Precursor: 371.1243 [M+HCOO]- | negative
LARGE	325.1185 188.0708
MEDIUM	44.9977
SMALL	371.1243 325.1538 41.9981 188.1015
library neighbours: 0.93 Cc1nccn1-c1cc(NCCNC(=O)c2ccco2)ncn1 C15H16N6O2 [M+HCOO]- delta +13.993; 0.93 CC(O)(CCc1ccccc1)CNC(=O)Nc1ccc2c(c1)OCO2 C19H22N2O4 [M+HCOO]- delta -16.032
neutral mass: 326.1267
candidate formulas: C10H22N4O6S (+0.3 ppm), C18H18N2O4 (-1.7 ppm), C13H18F4N2O3 (+2.3 ppm), C8H19ClF4N6O (+4.9 ppm); 27 CHNOPSFCl formulas within 5 ppm
formula: C18H18N2O4
precursor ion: C19H19N2O6-
fragments: 325.1185 C18H17N2O4-; 188.0708 C11H10NO2-; 44.9977 CHO2-
neutral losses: CH2O2 (formic acid from the adduct) to 325.1185
groups: alcohol, urea, benzene ring
smiles: c12ccccc1C(O)(CNC(=O)Nc1ccc3c(c1)OCO3)CC2
instrument: Orbitrap ID-X
collision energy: 15% (normalized)
